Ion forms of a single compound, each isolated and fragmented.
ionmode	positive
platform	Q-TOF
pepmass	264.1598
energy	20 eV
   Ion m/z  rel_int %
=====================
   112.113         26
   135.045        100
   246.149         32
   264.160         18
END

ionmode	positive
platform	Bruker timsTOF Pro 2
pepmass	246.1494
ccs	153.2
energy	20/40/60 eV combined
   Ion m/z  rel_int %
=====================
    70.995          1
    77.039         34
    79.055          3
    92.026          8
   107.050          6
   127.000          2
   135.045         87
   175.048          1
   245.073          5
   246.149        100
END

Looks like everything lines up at 263.1525 from 264.1598 as [M+H]+, 263.1527 from 246.1494 as [M+H-H2O]+ neutral.
Formula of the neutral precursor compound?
C15H21NO3
Main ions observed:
from the [M+H-H2O]+ precursor, 135.045 C8H7O2+; 107.050 C7H7O+; 92.026 C6H4O+; 77.039 C6H5+
Canonical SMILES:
COc1ccc(C(=O)N2CCCCC2C(C)O)cc1
